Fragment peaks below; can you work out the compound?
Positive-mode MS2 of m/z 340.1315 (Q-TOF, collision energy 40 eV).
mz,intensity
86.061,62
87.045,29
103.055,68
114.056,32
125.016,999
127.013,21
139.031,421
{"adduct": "[M+H]+", "formula": "C17H22ClNO4", "smiles": "CCC(C)C(NC(=O)C1CCC(C(=O)O)O1)c1ccc(Cl)cc1"}
